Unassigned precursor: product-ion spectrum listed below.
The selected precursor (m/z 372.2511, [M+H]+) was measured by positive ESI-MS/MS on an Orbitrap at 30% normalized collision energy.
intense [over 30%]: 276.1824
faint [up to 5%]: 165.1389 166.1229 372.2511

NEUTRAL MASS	371.2434
PRECURSOR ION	C19H30N7O+
FRAGMENTS	276.1824 C14H22N5O+, 166.1229 C10H16NO+, 165.1389 C10H17N2+
FORMULA	C19H29N7O
RDBE	9
GROUPS	lactam, piperidine, pyrazole
SMILES	Cc1cc(C)n(Cc2nnc(N3CCC(N4CCCCC4=O)CC3)n2C)n1
